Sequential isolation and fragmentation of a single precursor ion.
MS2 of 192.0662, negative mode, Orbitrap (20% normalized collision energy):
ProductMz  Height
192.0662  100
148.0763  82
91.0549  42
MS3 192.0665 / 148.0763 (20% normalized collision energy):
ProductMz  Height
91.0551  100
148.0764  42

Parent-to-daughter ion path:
C10H10NO3-, minus CO2 gives C9H10NO-
Question: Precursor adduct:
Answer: [M-H]-
Question: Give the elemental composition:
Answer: C10H11NO3
Question: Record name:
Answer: 2-Methylhippuric acid
Question: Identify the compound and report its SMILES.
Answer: Cc1ccccc1C(=O)NCC(=O)O
